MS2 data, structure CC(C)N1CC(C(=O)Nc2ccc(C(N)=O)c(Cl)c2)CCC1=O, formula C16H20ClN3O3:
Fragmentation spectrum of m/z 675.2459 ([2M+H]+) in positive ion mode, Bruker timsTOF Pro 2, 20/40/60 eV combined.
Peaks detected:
72.081	9
98.061	2
140.109	2
168.102	3
171.032	6
267.053	2
279.054	13
321.100	9
338.126	100
Collision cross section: 244.0
